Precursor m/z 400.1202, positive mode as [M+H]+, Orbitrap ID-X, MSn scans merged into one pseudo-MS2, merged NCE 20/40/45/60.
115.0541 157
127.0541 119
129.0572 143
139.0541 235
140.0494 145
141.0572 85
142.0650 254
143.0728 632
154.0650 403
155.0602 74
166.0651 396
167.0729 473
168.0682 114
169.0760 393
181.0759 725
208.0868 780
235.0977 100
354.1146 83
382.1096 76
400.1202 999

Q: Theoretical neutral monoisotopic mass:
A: 399.1132
Q: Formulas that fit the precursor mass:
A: C22H14FN5O2 (-0.6 ppm), C11H23Cl2N9OS (+1.5 ppm), C13H17N7O8 (-2.3 ppm), C21H21NO5S (-2.8 ppm), C12H23FN5O5PS (-3.1 ppm); 78 CHNOPSFCl formulas within 5 ppm
Q: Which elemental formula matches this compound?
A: C22H14FN5O2
Q: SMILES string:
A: C(=O)(O)c1ccc(-c2cnc3ncc(Cc4ccc5ncccc5c4)n3n2)cc1F
